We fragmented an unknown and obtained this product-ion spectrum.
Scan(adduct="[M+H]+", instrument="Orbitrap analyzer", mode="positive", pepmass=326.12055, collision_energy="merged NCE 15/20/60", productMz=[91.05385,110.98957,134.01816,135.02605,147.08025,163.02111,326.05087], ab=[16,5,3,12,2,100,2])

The [M+H]+ assignment implies a neutral mass of 326.12055 - 1.0073 = 325.1133 Da.
Against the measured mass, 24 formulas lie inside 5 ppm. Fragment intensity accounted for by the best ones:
C11H15N7O5 -0.6 ppm, 96%
C19H19NO2S -1.2 ppm, 100%
C10H21FN5O2PS -1.5 ppm, 100%
C12H16FN7OS +3.6 ppm, 100%
C16H20FNO3S -4.7 ppm, 100%
Result: C19H19NO2S (-1.2 ppm, RDBE 11). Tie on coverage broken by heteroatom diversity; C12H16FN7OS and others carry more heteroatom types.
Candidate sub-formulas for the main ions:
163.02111 C9H7OS+, loss of C10H13NO
135.02605 C8H7S+, loss of C11H13NO2
91.05385 C7H7+, loss of C12H13NO2S; benzyl/tropylium
All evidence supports C19H19NO2S with the connectivity O=C(CCCc1ccccc1)NCc1ccc(-c2ccsc2)o1.
